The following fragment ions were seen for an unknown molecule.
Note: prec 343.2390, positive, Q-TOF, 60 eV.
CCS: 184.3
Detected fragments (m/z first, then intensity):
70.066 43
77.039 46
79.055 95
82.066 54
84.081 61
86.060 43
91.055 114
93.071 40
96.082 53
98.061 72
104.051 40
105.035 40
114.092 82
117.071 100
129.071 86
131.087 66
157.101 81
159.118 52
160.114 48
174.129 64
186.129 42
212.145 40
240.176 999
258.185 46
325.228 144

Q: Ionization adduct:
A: [M+H]+
Q: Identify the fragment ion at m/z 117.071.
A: C9H9+
Q: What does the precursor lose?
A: H2O (water) to 325.228
Q: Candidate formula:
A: C21H30N2O2
Q: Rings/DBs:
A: 8
Q: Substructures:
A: lactam; alcohol; tertiary amine; piperidine
Q: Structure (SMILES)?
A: O=C1CCCN1C1CCCN(CC2(O)C3C4CC5C6CC(C53)C2C64)C1
